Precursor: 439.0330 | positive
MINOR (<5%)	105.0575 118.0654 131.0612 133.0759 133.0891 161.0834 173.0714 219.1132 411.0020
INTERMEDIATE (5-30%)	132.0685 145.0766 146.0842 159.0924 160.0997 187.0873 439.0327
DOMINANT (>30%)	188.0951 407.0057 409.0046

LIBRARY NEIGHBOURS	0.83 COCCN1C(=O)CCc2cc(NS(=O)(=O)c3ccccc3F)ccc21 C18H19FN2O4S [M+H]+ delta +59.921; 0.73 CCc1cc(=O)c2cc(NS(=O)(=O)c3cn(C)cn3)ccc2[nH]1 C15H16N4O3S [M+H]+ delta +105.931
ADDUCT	[M+H]+
NEUTRAL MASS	438.0249
FORMULA	C18H19BrN2O4S
FRAGMENTS	407.0057 C17H16BrN2O3S+; 188.0951 C11H12N2O+; 187.0873 C11H11N2O+; 160.0997 C10H12N2+; 159.0924 C10H11N2+
NEUTRAL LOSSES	CH4O (methanol) to 407.0057
SMILES	COCCN1C(=O)CCc2cc(NS(=O)(=O)c3ccccc3Br)ccc21
NAME	2-bromo-N-[1-(2-methoxyethyl)-2-oxo-1,2,3,4-tetrahydroquinolin-6-yl]benzene-1-sulfonamide
INSTRUMENT	Bruker timsTOF Pro 2
COLLISION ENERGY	stepped 20/40/60 eV
CCS	193.5
